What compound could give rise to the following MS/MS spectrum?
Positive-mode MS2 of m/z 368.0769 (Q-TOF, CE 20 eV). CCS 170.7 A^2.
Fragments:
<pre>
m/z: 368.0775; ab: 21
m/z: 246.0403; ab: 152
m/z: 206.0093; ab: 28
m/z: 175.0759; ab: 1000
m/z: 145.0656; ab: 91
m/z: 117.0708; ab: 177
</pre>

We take [M+H]+, so the intact neutral weighs 368.0769 - 1.0073 = 367.0696 Da.
Formula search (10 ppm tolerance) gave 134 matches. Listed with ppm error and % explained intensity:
C15H10ClN9O -0.2 ppm, 100%
C14H10N9O2P +0.3 ppm, 100%
C19H13NO7 +1.1 ppm, 100%
C17H15F2NO4S +1.7 ppm, 100%
C20H9N5O3 -2.5 ppm, 100%
While C17H15F2NO4S and C19H13NO7 explain an equal share of the peaks, the assignment goes to C17H15F2NO4S (+1.7 ppm, RDBE 10).
Fragments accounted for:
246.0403 C10H10F2NO2S+, loss of C7H6O2
175.0759 C11H11O2+, loss of C6H5F2NO2S
Fragment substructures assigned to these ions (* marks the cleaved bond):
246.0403 *C1CCCN1S(=O)(=O)c1cc(F)cc(F)c1
175.0759 *CCCC(*)c1ccc2c(c1)OCO2
Conclusion: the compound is O=S(=O)(c1cc(F)cc(F)c1)N1CCCC1c1ccc2c(c1)OCO2, formula C17H15F2NO4S.
Other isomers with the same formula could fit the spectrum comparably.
